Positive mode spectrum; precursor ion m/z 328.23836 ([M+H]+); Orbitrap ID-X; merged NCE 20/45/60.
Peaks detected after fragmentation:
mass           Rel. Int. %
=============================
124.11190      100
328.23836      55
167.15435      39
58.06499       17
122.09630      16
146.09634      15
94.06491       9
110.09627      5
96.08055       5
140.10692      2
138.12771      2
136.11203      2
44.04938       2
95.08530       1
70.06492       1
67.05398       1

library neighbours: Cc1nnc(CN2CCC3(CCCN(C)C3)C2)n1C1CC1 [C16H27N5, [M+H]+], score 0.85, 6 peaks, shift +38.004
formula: C20H29N3O
fragments: 167.15435 C10H19N2+; 146.09634 C10H12N+; 124.11190 C8H14N+; 122.09630 C8H12N+; 58.06499 C3H8N+
smiles: CN1CCCC2(CCN(CC(=O)Nc3ccc4c(c3)CCC4)C2)C1
